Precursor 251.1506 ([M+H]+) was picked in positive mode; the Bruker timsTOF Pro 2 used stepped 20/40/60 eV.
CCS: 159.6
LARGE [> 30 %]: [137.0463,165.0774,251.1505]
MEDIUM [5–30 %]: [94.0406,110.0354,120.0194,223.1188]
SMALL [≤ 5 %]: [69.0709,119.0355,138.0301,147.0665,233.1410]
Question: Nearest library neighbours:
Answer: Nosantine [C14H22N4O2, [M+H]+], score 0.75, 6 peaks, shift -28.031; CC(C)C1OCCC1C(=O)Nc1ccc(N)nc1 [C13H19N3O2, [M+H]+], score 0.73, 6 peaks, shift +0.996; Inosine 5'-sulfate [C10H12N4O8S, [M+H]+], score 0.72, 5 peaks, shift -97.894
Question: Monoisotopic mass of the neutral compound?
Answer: 250.1430
Question: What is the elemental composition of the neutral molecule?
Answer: C12H18N4O2
Question: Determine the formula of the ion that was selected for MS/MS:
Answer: C12H19N4O2+
Question: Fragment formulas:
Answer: 223.1188 C10H15N4O2+, 165.0774 C7H9N4O+, 137.0463 C5H5N4O+, 120.0194 C5H2N3O+, 119.0355 C5H3N4+
Question: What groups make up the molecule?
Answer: alcohol; pyrazole; pyrimidine
Question: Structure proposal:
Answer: CCn1ncc2c(=O)n(CCC(C)(C)O)cnc21
